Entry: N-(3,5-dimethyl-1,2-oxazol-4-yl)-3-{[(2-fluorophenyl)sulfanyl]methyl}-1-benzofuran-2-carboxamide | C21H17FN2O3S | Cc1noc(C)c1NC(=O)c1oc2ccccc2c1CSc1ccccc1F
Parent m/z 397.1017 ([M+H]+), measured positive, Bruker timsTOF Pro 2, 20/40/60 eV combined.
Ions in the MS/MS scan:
{140.050,7%; 168.045,17%; 186.056,100%; 196.069,2%; 210.056,6%; 228.066,14%; 257.044,4% = C15H10FOS+; 269.093,31% = C15H13N2O3+; 285.039,5% = C16H10FO2S+}
Ion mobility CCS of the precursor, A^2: 190.9
